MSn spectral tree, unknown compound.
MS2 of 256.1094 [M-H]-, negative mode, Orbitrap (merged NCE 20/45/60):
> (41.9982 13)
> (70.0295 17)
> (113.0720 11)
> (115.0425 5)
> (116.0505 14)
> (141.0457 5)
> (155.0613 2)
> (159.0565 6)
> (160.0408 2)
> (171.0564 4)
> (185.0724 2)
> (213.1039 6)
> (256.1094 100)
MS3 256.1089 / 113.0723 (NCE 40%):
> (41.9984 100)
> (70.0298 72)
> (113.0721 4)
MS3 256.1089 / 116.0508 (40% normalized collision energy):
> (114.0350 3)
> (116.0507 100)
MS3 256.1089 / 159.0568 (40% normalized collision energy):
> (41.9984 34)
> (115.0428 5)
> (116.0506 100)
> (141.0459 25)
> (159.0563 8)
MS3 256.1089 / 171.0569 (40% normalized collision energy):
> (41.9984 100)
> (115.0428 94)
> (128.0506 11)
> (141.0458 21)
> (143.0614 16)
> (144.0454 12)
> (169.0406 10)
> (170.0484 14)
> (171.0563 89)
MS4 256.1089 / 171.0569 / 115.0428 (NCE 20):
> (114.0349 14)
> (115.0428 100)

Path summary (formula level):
C14H14N3O2-, minus C9H5NO gives C5H9N2O-
C14H14N3O2-, minus C6H8N2O2 gives C8H6N-
C14H14N3O2-, minus C5H7NO gives C9H7N2O-
C14H14N3O2-, minus C4H7NO gives C10H7N2O-, minus C2H2NO gives C8H5N-
Formula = C14H15N3O2
Smiles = NC(=O)C1CCN(C(=O)c2ccc3[nH]ccc3c2)C1
